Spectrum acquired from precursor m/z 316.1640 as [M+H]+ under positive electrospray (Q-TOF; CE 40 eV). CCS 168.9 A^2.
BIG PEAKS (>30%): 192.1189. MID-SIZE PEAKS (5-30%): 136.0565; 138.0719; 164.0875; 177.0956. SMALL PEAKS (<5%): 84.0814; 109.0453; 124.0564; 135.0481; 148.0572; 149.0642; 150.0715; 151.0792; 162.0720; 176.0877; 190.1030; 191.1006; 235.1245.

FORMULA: C15H20F3N3O
SMILES: Cc1cc(F)ccc1N1CCCC(NC(=O)NCC(F)F)C1
NAME: 3-(2,2-difluoroethyl)-1-[1-(4-fluoro-2-methylphenyl)piperidin-3-yl]urea
